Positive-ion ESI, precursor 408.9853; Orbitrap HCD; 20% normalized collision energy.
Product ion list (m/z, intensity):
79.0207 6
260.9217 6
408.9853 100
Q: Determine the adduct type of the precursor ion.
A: [M+H]+
Q: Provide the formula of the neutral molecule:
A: C16H13BrN2O4S
Q: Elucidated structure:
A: c1cc(Br)c(C(=O)Nc2ccc3c(c2)C(=O)NC3)cc1S(C)(=O)=O
